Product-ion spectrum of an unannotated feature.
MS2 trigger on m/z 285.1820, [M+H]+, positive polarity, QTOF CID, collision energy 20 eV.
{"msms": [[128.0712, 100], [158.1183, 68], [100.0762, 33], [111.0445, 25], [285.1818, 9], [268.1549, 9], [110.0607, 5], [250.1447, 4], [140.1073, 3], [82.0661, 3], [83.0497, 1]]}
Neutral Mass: 284.1736
Formula: C14H24N2O4
Groups: ester; amide; piperidine
Smiles: CC1CCCCN1C(=O)COC(=O)CCCCC(N)=O
